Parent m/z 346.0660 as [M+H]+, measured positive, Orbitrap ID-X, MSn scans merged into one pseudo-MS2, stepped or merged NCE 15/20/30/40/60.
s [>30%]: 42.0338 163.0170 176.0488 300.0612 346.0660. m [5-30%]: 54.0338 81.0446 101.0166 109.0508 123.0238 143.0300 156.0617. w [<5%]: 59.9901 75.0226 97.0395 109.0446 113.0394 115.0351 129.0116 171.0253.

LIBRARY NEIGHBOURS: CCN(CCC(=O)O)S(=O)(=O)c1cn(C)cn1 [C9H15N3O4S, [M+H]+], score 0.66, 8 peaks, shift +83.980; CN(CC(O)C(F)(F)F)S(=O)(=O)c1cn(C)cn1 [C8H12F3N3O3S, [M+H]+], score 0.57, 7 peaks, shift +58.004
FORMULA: C13H13F2N3O4S
PRECURSOR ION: C13H14F2N3O4S+
FRAGMENTS: 300.0612 C12H12F2N3O2S+; 176.0488 C5H10N3O2S+; 156.0617 C8H8F2N+; 81.0446 C4H5N2+; 42.0338 C2H4N+
SMILES: C(C(=O)O)(c1c(F)cccc1F)N(C)S(=O)(=O)c1cn(C)cn1
